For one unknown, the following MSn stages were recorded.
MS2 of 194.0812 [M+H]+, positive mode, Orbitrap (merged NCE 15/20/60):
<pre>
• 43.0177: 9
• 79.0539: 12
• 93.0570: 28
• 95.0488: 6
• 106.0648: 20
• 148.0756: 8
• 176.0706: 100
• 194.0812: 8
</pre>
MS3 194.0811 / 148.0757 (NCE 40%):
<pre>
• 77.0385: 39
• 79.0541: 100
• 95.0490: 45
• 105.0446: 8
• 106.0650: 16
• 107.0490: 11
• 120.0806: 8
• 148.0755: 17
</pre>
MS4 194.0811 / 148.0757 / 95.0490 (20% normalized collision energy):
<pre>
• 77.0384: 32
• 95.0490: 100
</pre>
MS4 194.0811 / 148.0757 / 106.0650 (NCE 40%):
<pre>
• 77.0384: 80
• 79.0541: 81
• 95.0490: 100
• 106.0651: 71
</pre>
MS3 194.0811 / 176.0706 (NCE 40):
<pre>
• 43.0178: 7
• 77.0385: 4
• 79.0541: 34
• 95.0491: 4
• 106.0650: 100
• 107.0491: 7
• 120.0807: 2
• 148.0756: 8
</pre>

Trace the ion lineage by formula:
C10H12NO3+, minus CH2O2 gives C9H10NO+, minus C3H3N gives C6H7O+
C10H12NO3+, minus CH2O2 gives C9H10NO+, minus C2H2O gives C7H8N+
C10H12NO3+, minus H2O gives C10H10NO2+
Formula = C10H11NO3
Smiles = N(C(C)=O)c1ccc(C)c(C(=O)O)c1
Name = 5-acetamido-2-methylbenzoic acid
